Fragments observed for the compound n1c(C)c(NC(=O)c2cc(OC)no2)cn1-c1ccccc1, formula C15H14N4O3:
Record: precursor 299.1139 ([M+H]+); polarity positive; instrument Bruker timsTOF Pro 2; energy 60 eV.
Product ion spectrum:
mz 77.039 abund 100.0; mz 104.050 abund 88.9;
mz 70.029 abund 55.4; mz 155.061 abund 54.6;
mz 172.087 abund 53.2; mz 83.000 abund 39.9;
mz 130.065 abund 29.9; mz 131.061 abund 24.6;
mz 145.076 abund 24.5; mz 182.072 abund 19.2;
mz 98.024 abund 17.6; mz 116.050 abund 17.4;
mz 128.051 abund 16.8; mz 129.058 abund 16.0;
mz 157.077 abund 14.5; mz 117.058 abund 14.4;
mz 102.047 abund 13.2; mz 89.039 abund 11.7;
mz 118.065 abund 11.5; mz 142.054 abund 11.2
